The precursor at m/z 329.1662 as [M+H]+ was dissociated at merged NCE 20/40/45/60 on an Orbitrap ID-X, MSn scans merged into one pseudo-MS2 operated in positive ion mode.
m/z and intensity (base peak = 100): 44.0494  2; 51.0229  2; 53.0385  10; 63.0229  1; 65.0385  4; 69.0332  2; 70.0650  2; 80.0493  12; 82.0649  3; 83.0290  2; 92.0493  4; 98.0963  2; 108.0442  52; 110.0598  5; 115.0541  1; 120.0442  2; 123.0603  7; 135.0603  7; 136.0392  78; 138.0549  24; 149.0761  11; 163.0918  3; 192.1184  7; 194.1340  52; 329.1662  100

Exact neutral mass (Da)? 328.1587
Possible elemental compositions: C19H21FN2O2 (+0.7 ppm), C14H24F4N2S (-2.2 ppm), C16H22F2N2O3 (-2.8 ppm), C22H20N2O (+4.1 ppm), C14H21F5N2O (+4.6 ppm); 22 CHNOPSFCl formulas within 5 ppm
Based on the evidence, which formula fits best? C19H21FN2O2
Peak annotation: 194.1340 C12H17FN+; 136.0392 C7H6NO2+; 108.0442 C6H6NO+
Q: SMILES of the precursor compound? c1(C)cc(=O)[nH]cc1C(=O)N1CCCC(c2ccc(F)cc2)CC1
